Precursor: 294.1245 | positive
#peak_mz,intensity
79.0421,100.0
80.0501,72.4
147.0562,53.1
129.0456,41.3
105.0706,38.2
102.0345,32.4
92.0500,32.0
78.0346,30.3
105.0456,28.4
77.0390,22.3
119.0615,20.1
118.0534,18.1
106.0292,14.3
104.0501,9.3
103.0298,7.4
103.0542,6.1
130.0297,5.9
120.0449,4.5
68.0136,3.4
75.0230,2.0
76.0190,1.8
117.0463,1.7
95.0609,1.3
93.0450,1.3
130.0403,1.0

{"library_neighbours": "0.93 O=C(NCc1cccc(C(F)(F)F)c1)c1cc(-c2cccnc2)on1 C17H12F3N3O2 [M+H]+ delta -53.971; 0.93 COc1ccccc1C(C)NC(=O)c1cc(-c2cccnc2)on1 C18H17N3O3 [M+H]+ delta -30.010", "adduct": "[M+H]+", "neutral_mass": "293.1164", "candidate_formulas": "C17H15N3O2 (+2.7 ppm), C11H17F2N3O4 (-5.1 ppm), C8H18F3N3O5 (-9.0 ppm), C12H13F2N7 (-9.6 ppm); 27 CHNOPSFCl formulas within 10 ppm", "formula": "C17H15N3O2", "diagnostic_ions": "77.0390 = phenyl", "smiles": "c1(-c2cc(C(=O)NCc3ccc(C)cc3)no2)cccnc1", "instrument": "Bruker timsTOF Pro 2", "collision_energy": "60 eV", "ccs": "186.9"}
